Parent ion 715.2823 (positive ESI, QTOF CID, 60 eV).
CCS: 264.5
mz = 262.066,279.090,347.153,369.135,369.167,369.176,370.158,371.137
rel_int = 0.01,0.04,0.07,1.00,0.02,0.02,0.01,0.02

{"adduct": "[2M+Na]+", "formula": "C17H22N4O2S", "precursor_ion": "C34H44N8NaO4S2+", "fragments": "369.135 C17H22N4NaO2S+", "rdbe": "9"}
